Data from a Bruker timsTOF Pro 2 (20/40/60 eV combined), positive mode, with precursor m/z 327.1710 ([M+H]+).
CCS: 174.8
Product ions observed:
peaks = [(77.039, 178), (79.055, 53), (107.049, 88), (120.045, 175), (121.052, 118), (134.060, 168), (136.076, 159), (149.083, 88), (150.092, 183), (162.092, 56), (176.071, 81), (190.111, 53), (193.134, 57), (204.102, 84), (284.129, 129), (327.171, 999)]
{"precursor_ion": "C19H23N2O3+", "fragments": "150.092 C9H12NO+; 120.045 C7H6NO+; 77.039 C6H5+", "formula": "C19H22N2O3", "rdbe": "10", "smiles": "C(Oc1ccccc1)C(=O)N1CCN(c2ccccc2OC)CC1"}
